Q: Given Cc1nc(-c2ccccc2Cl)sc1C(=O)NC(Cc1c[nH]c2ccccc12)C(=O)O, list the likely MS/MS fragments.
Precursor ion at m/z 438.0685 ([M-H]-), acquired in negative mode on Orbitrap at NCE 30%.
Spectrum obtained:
[41.998(52%);70.995(81%);100.003(13%);116.050(12%);157.076(13%);158.060(8%);183.055(19%);185.071(44%);186.055(9%);207.998(100%);229.060(9%);265.019(24%)]
